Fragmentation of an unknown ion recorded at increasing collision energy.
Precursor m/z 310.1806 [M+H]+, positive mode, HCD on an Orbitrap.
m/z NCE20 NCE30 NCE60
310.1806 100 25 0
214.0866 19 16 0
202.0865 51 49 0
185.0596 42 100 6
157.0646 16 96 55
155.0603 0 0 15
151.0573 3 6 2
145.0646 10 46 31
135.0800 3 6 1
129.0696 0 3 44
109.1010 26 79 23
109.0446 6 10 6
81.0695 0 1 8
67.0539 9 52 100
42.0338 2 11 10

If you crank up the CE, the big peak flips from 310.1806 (C20H24NO2+) to 67.0539 (C5H7+).
fragments: 214.0866 C13H12NO2+; 202.0865 C12H12NO2+; 185.0596 C12H9O2+; 157.0646 C11H9O+; 145.0646 C10H9O+; 129.0696 C10H9+; 109.1010 C8H13+; 67.0539 C5H7+
formula: C20H23NO2
smiles: O=C(COc1ccc2ccccc2c1)NCCC1=CCCCC1
